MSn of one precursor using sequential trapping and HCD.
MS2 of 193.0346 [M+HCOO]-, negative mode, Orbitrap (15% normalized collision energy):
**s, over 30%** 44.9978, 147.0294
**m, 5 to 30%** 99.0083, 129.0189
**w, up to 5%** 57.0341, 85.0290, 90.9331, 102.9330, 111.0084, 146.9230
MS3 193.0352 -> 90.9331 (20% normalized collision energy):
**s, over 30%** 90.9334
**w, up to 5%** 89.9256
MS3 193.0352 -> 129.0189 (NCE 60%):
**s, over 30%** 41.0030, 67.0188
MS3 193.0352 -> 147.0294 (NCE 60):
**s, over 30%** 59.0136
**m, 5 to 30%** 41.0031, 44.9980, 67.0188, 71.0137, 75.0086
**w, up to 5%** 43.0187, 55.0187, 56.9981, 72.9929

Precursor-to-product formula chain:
C6H9O7- -(CH4O3)-> C5H5O4-
C6H9O7- -(CH2O2)-> C5H7O5-
Formula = C5H8O5
Class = Organic oxygen compounds > Organooxygen compounds > Carbohydrates and carbohydrate conjugates
Smiles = O=C1OC(CO)C(O)C1O
Name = D-Ribono-1,4-lactone
Reported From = Austrocedrus chilensis
